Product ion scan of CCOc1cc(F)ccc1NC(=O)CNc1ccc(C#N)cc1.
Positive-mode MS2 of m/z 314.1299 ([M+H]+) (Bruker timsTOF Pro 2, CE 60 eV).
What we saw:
mass/charge, rel_int, label
133.045, 4.5, 
131.061, 100.0, 
130.041, 5.0, 
128.051, 11.6, C6H7FNO+
127.043, 51.8, C6H6FNO+
111.025, 8.3, C6H4FO+
110.040, 18.9, C6H5FN+
109.045, 3.4, C7H6F+
104.050, 42.1, C7H6N+
103.041, 20.2, C7H5N+
102.034, 38.8, C7H4N+
98.041, 8.4, C5H5FN+
83.029, 7.4, C5H4F+
78.034, 2.6, 
77.039, 17.3, C6H5+
75.023, 7.5, C6H3+
CCS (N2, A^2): 179.1
